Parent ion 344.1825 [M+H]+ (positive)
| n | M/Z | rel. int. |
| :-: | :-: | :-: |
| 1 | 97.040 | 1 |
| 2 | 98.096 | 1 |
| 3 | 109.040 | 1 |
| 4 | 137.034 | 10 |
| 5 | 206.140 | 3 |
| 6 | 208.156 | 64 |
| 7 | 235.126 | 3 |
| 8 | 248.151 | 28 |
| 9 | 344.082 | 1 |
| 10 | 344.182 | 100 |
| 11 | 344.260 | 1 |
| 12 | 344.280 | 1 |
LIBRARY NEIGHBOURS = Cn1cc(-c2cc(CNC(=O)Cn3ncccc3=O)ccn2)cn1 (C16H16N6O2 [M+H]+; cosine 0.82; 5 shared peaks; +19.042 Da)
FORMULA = C16H21N7O2
FRAGMENTS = 248.151 C12H18N5O+; 208.156 C10H18N5+; 137.034 C6H5N2O2+
RDBE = 10
SMILES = CN(C)c1ccc(N2CCN(C(=O)COc3ncccn3)CC2)nn1
INSTRUMENT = Orbitrap ID-X
COLLISION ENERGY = 20% (normalized)
